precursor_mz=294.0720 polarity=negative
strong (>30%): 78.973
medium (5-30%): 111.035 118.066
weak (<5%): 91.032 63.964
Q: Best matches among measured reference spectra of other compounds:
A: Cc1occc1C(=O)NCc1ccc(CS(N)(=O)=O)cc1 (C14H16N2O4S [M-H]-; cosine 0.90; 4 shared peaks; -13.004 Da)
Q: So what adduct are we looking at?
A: [M-H]-
Q: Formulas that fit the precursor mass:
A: C13H14FN3O2S (+0.7 ppm), C8H9F4N7O (-4.0 ppm), C10H12F3N3O4 (+4.4 ppm), C8H14F5N3OS (+5.1 ppm); 41 CHNOPSFCl formulas within 10 ppm
Q: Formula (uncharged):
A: C13H14FN3O2S
Q: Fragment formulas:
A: 118.066 C8H8N-, 111.035 C5H4FN2-, 78.973 HNO2S-
Q: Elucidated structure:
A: NS(=O)(=O)Cc1ccc(CNc2ncccc2F)cc1
Q: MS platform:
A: Bruker timsTOF Pro 2
Q: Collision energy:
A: 40 eV
Q: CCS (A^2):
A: 177.7
